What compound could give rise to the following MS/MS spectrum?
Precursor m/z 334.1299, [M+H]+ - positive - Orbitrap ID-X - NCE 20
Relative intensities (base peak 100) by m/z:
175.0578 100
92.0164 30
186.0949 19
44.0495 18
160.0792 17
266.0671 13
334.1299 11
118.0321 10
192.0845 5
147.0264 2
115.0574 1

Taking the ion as [M+H]+, the neutral mass is 334.1299 - 1.0073 = 333.1226 Da.
28 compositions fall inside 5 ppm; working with C18H23NOS2 (+1.6 ppm; RDBE 8).
Subformula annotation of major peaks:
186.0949 C9H16NOS+, loss of C9H8S
175.0578 C11H11S+, loss of C7H13NOS
160.0792 C7H14NOS+, loss of C11H10S
92.0164 C2H6NOS+, loss of C16H18S
44.0495 C2H6N+, loss of C16H18OS2
It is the C18H23NOS2 compound drawn as C1(SCC(=O)NC(C)Cc2csc3ccccc23)CCCC1.
